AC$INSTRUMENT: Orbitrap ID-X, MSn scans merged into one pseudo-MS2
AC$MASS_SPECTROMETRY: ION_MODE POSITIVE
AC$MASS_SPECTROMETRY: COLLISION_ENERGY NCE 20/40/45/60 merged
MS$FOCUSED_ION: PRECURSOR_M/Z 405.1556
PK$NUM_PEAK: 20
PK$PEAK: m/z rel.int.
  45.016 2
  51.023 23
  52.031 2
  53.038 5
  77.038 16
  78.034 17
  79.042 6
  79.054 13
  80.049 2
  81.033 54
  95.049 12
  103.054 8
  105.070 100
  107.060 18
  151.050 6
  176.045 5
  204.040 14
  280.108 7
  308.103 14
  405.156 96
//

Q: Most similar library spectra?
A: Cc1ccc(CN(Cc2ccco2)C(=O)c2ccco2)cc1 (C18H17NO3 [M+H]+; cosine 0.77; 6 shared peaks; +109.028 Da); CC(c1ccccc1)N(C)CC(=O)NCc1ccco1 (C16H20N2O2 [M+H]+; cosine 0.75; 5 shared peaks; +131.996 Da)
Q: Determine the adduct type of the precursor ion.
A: [M+H]+
Q: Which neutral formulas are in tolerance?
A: C22H20N4O4 (-0.3 ppm), C12H26F2N6O3S2 (+1.8 ppm), C13H29ClN4O6S (-3.2 ppm); 76 CHNOPSFCl formulas within 5 ppm
Q: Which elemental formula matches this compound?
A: C22H20N4O4
Q: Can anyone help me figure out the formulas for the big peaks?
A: 308.103 C17H14N3O3+, 204.040 C9H6N3O3+, 105.070 C8H9+, 81.033 C5H5O+, 79.054 C6H7+, 78.034 C5H4N+, 77.038 C6H5+, 51.023 C4H3+
Q: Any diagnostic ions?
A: 77.038 = phenyl
Q: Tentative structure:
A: O=C(Cn1c(=O)n(CCc2ccccc2)c(=O)c2ncccc21)NCc1ccco1
